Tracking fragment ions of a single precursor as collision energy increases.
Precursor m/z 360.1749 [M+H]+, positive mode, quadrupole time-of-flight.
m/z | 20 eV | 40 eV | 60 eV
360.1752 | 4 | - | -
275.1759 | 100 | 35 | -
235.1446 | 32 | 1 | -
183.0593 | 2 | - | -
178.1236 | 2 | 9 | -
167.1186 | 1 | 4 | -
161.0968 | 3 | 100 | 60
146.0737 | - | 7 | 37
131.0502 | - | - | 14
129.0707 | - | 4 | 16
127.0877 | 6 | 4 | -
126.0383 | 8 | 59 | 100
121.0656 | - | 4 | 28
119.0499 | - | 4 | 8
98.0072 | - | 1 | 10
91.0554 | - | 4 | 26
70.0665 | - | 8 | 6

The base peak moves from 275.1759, C16H23N2O2+, at the lowest energy to 126.0383, C6H8NS+, at the highest.
Fragments: 275.1759 C16H23N2O2+, 235.1446 C13H19N2O2+, 161.0968 C11H13O+, 131.0502 C9H7O+, 129.0707 C10H9+, 126.0383 C6H8NS+, 121.0656 C8H9O+, 91.0554 C7H7+
Formula: C19H25N3O2S
Smiles: COc1ccc(C2CCCN2C(=O)CNC(C)(C)c2nccs2)cc1
